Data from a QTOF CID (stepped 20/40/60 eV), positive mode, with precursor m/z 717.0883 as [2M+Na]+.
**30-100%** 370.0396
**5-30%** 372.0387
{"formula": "C13H17NO6S2"}
